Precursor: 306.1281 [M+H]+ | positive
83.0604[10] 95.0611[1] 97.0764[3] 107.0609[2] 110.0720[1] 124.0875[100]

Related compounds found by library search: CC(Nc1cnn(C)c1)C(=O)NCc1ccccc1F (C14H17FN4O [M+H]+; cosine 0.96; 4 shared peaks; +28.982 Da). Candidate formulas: C7H21ClFN7OS (+2.4 ppm), C15H19N3O2S (+3.4 ppm), C14H21ClFNO3 (+4.7 ppm), C17H20ClNO2 (+8.4 ppm), C12H15N7O3 (-9.2 ppm); 42 CHNOPSFCl formulas within 10 ppm. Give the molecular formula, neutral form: C15H19N3O2S. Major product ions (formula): 124.0875 C6H10N3+. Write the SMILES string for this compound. Cc1nn(C)c(NS(=O)(=O)c2ccc3c(c2)CCC3)c1C. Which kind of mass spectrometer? Bruker timsTOF Pro 2. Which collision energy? 40 eV. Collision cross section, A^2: 171.3.
